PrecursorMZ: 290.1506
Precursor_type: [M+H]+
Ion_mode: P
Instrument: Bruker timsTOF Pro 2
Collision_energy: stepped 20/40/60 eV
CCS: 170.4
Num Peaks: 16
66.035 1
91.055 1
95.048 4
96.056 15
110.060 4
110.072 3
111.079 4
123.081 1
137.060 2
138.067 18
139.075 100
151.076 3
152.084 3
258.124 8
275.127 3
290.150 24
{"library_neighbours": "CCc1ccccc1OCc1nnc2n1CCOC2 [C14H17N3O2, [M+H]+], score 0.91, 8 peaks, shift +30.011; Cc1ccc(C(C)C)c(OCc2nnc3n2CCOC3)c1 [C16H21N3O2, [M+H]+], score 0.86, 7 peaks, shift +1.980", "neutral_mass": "289.1426", "formula": "C15H19N3O3", "groups": "methoxy, benzene ring", "smiles": "COc1cc(C)c(OCc2nnc3n2CCOC3)c(C)c1"}
